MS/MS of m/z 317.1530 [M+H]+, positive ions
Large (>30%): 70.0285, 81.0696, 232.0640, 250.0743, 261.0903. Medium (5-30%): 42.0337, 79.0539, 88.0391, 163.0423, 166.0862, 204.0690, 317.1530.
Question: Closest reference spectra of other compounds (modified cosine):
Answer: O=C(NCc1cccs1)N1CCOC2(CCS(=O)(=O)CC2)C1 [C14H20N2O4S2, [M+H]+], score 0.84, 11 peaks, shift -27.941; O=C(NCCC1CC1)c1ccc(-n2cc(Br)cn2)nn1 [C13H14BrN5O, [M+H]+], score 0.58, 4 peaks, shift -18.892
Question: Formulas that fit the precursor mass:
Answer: C14H24N2O4S (+0.1 ppm), C12H26F2N2OS2 (+0.8 ppm), C12H26FO6P (+2.0 ppm), C13H22FN4O2P (-2.3 ppm); 22 CHNOPSFCl formulas within 5 ppm
Question: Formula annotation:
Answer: C14H24N2O4S
Question: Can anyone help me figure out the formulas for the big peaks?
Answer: 261.0903 C10H17N2O4S+; 232.0640 C9H14NO4S+; 70.0285 C3H4NO+
Question: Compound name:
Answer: N-(3-methylbut-2-en-1-yl)-9,9-dioxo-1-oxa-9lambda6-thia-4-azaspiro[5.5]undecane-4-carboxamide
Question: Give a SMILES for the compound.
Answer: S1(=O)(=O)CCC2(CC1)CN(C(=O)NCC=C(C)C)CCO2
Question: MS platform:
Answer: Orbitrap ID-X
Question: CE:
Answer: NCE 20/30/60 merged
